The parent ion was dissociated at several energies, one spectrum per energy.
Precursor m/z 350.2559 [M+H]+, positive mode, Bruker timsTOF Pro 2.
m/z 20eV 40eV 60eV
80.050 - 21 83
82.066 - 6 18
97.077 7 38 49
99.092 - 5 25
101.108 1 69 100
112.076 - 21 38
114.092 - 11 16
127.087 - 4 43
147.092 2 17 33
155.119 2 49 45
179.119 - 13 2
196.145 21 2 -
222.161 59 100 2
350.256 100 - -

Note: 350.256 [C18H32N5O2+] is the top peak at low CE, replaced by 101.108 [C5H13N2+] once the energy is high.
1. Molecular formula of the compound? C18H31N5O2
2. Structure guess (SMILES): O(C)C1CC(c2nc(C)c(C)[nH]2)N(CCC(=O)N2CCN(C)CC2)C1
